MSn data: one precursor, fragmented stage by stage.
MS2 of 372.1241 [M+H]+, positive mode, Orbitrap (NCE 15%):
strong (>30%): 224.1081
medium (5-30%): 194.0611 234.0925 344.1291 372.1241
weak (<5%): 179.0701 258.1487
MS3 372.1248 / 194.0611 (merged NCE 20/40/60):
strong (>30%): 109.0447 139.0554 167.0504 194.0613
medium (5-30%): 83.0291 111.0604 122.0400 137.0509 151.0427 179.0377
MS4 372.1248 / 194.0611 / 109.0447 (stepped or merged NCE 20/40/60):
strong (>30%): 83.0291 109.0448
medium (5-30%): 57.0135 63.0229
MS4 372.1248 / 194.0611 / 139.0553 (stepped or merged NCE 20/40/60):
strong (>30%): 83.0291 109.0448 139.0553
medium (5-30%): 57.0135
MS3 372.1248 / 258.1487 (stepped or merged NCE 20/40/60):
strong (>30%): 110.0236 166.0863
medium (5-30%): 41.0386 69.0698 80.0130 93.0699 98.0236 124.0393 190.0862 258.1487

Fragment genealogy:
C20H19FNO5+, minus C10H10O3 gives C10H9FNO2+, minus C3H3NO2 gives C7H6F+
C20H19FNO5+, minus C10H10O3 gives C10H9FNO2+, minus C2HNO gives C8H8FO+
Formula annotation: C20H18FNO5
Annotation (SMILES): CCC1Oc2ccccc2C(=O)N(CC(=O)c2cc(F)ccc2OC)C1=O
